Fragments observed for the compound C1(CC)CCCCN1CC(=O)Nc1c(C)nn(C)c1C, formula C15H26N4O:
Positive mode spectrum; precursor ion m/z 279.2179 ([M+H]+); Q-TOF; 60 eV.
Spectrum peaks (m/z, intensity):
over 30% at m/z 126.1283 [C8H16N+], 98.0972 [C6H12N+], 84.0811 [C5H10N+].
5 to 30% at m/z 152.0823 [C7H10N3O+], 138.1029 [C7H12N3+], 126.1030 [C6H12N3+], 111.0803 [C7H11O+], 109.0761 [C6H9N2+], 95.0863 [C7H11+], 95.0613 [C5H7N2+], 83.0598 [C4H7N2+], 82.0655 [C5H8N+], 70.0658 [C4H8N+], 68.0499 [C4H6N+], 67.0543 [C5H7+].
up to 5% at m/z 80.0491 [C5H6N+].
CCS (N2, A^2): 168.2
